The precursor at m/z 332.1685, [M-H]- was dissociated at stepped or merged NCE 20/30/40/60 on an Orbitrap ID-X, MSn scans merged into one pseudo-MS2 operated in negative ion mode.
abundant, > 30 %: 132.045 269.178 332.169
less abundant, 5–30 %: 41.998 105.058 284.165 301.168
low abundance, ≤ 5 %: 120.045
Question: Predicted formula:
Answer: C19H27NO2S
Question: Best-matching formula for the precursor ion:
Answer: C19H26NO2S-
Question: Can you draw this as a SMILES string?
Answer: C[S+]([O-])Cc1cccc(NC(=O)C2CCC3CCCCC3C2)c1
